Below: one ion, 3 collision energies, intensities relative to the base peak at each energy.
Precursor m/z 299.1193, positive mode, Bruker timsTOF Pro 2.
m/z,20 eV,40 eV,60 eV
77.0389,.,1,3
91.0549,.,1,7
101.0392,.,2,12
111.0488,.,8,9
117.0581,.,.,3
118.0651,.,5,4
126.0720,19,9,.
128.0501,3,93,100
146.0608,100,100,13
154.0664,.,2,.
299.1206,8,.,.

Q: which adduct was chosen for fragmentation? [M+H]+. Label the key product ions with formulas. 126.0720 C7H9FN+. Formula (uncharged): C17H15FN2O2. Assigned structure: CN(C(=O)C1CC(=O)Nc2ccccc21)c1ccccc1F. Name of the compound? N-(2-fluorophenyl)-N-methyl-2-oxo-1,2,3,4-tetrahydroquinoline-4-carboxamide.
